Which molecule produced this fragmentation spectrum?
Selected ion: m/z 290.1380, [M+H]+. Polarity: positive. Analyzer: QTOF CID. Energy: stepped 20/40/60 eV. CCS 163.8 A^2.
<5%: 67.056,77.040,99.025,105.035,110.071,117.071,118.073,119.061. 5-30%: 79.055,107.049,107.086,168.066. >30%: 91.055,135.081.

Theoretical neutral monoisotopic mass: 289.1314. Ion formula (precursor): C16H20NO4+. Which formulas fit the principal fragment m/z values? 135.081 C9H11O+; 107.049 C7H7O+; 91.055 C7H7+. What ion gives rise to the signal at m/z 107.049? C7H7O+. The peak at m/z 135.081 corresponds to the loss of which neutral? C7H9NO3. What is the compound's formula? C16H19NO4. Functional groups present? carboxylic acid; amide; benzene ring. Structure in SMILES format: CCOc1ccccc1CNC(=O)C1(C(=O)O)CC=CC1.
